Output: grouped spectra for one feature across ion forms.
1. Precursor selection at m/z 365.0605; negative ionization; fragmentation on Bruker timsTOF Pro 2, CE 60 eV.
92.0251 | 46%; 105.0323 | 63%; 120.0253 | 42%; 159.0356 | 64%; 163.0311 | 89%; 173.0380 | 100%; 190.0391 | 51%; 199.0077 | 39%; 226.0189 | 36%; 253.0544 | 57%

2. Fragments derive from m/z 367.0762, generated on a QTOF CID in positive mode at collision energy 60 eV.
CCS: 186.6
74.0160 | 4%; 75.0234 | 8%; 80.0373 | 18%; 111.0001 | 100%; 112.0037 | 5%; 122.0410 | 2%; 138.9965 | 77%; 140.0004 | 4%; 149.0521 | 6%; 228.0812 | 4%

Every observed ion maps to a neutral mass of 366.0678 from 365.0605 as [M-H]-, 366.0689 from 367.0762 as [M+H]+.
Assigned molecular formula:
C19H12ClFN4O
Can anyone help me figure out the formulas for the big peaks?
from the [M+H]+ precursor, 111.0001 C6H4Cl+, 75.0234 C6H3+
Proposed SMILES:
O=C(Nc1c(-c2ccc(F)cc2)nc2ncccn12)c1ccc(Cl)cc1
